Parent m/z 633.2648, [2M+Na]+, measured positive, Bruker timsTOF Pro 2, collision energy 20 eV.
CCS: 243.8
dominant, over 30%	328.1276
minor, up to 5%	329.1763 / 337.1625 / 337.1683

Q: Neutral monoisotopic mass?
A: 305.1376
Q: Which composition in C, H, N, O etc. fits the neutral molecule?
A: C15H19N3O4
